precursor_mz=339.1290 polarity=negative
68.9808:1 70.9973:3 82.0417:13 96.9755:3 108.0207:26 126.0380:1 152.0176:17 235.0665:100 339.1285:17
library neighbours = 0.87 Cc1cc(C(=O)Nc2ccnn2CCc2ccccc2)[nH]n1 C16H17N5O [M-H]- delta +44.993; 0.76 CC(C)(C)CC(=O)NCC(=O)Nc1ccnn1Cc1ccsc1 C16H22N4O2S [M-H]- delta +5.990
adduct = [M-H]-
candidate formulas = C18H20N4OS (+1.5 ppm), C10H16N10O4 (+2.0 ppm), C13H15F3N8 (-2.6 ppm), C12H22ClF5N2O (+6.5 ppm), C18H25FOS2 (+9.4 ppm); 61 CHNOPSFCl formulas within 10 ppm
formula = C18H20N4OS
fragments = 235.0665 C10H11N4OS-, 152.0176 C7H6NOS-, 108.0207 C4H2N3O-
groups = amide, benzene ring, pyrazole, thiazole
smiles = CCc1nc(CC(=O)Nc2ccnn2CCc2ccccc2)cs1
name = 2-(2-ethyl-1,3-thiazol-4-yl)-N-[1-(2-phenylethyl)-1H-pyrazol-5-yl]acetamide
instrument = Bruker timsTOF Pro 2
collision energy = 20/40/60 eV combined
ccs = 187.4
